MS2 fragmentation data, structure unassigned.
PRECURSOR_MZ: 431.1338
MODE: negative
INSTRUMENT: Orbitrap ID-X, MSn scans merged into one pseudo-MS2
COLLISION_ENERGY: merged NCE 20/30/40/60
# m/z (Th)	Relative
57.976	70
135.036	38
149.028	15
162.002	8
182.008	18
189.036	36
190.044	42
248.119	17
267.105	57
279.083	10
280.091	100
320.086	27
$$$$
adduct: [M-H]-
formula: C24H21FN4OS
smiles: O=C(CSc1nnc(Cc2ccccc2)n1Cc1ccccc1)Nc1ccc(F)cc1
